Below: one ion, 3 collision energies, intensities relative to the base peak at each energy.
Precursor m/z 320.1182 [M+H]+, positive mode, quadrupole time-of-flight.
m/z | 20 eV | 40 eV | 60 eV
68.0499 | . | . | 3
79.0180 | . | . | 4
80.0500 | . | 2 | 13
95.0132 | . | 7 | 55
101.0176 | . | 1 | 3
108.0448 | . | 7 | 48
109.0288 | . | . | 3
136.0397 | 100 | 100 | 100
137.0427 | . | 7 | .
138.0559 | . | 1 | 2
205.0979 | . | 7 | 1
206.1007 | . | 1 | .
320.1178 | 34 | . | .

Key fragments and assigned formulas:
136.0397 C7H6NO2+, 108.0448 C6H6NO+, 80.0500 C5H6N+
Which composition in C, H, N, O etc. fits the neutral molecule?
C14H17N5O2S
Assigned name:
1-methyl-5-[4-(3-methyl-1,2,4-thiadiazol-5-yl)piperazine-1-carbonyl]-1,2-dihydropyridin-2-one
In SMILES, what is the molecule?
C1CN(c2nc(C)ns2)CCN1C(=O)c1ccc(=O)n(C)c1
